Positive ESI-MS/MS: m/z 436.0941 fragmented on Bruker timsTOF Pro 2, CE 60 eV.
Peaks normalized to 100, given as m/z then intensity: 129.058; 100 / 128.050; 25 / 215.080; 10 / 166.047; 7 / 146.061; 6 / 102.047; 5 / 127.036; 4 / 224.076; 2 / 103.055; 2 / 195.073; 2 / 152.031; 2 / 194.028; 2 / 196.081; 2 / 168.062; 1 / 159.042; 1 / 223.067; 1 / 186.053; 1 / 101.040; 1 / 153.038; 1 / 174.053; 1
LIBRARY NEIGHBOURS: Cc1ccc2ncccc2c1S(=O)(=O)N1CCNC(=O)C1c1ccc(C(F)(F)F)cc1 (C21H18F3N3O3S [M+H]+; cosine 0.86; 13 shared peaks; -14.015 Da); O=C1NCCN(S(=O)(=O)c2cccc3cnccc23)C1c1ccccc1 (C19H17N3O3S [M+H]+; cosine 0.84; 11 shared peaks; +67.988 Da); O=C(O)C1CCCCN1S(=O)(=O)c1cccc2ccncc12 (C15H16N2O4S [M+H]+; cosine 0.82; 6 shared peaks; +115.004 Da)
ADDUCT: [M+H]+
CANDIDATE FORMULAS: C20H16F3N3O3S (+0.9 ppm), C20H14ClF4N5 (-1.3 ppm), C12H17F4N5O6S (+7.5 ppm); 272 CHNOPSFCl formulas within 10 ppm
FORMULA: C20H16F3N3O3S
RDBE: 13
SMILES: c1cc(C2C(=O)NCCN2S(=O)(=O)c2cccc3ncccc23)ccc1C(F)(F)F
